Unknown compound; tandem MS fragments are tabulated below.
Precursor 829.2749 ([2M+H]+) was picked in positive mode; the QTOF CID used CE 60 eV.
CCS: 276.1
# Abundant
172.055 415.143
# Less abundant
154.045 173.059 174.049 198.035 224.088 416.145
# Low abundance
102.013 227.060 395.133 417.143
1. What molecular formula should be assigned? C18H21F3N4O2S
2. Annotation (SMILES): CC(C)(CNC(=O)Nc1nnc(C2CCCO2)s1)c1ccc(C(F)(F)F)cc1
3. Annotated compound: 1-{2-methyl-2-[4-(trifluoromethyl)phenyl]propyl}-3-[5-(oxolan-2-yl)-1,3,4-thiadiazol-2-yl]urea
